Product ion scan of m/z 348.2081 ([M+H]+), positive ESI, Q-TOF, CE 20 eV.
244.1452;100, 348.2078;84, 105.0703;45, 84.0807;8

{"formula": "C22H25N3O", "diagnostic_ions": "84.0807 = tetrahydropyridinium (piperidine type)", "groups": "amide, tertiary amine, nitrile, benzene ring, piperidine", "name": "3-(cyanomethyl)-N-[1-(1-phenylethyl)piperidin-4-yl]benzamide", "smiles": "c1cccc(C(C)N2CCC(NC(=O)c3cccc(CC#N)c3)CC2)c1"}
